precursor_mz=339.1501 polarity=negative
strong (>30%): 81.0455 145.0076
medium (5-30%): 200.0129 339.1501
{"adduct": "[M-H]-", "formula": "C15H24N4O3S", "fragments": "200.0129 C6H6N3O3S-; 145.0076 C4H5N2O2S-; 81.0455 C4H5N2-", "smiles": "C1(C)(C)CN(C(=O)CNS(=O)(=O)c2cnn(C)c2)C2CCCC21", "instrument": "Bruker timsTOF Pro 2", "collision_energy": "40 eV", "ccs": "184.4"}
